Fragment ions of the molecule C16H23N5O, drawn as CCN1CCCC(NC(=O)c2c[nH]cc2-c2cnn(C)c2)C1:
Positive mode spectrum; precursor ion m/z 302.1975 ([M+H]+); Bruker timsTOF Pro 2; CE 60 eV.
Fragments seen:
+++ [> 30 %] | 105.0443 [C6H5N2+], 112.1132 [C7H14N+], 119.0613 [C7H7N2+], 133.0406 [C7H5N2O+], 159.0440 [C8H5N3O+], 174.0672 [C9H8N3O+]
++ [5–30 %] | 78.0347 [C5H4N+], 84.0813 [C5H10N+], 92.0499 [C6H6N+], 104.0379 [C6H4N2+], 106.0293 [C6H4NO+], 116.0378 [C7H4N2+], 117.0461 [C7H5N2+], 118.0532 [C7H6N2+], 129.0448 [C8H5N2+], 131.0483, 132.0328, 146.0718 [C8H8N3+]
+ [≤ 5 %] | 77.0265 [C5H3N+], 156.0562 [C9H6N3+]
Collision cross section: 196.6
